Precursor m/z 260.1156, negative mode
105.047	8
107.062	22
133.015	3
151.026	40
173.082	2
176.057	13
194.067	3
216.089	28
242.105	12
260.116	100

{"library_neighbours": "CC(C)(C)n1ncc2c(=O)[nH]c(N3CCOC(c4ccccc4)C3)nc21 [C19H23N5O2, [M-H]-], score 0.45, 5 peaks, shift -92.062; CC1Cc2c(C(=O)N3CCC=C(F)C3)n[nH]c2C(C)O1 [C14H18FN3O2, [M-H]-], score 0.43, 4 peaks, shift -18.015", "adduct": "[M-H]-", "formula": "C12H15N5O2", "fragments": "242.105 C12H12N5O-; 216.089 C10H10N5O-; 194.067 C7H8N5O2-; 176.057 C7H6N5O-", "neutral_losses": "H2O (water) to 242.105", "smiles": "c1n[nH]c2[nH]c(N3CCOC4CCCC43)nc(=O)c12", "instrument": "Bruker timsTOF Pro 2", "collision_energy": "stepped 20/40/60 eV", "ccs": "163.3"}
